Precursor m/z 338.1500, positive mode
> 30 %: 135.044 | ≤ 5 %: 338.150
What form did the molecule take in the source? [M+H]+. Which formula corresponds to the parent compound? C19H19N3O3. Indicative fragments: 135.044 = methylenedioxybenzyl or methoxybenzoyl. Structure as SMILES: COc1ccc(C(=O)Nc2nnc(Cc3ccc(C)cc3C)o2)cc1. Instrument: Orbitrap ID-X. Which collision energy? NCE 20.
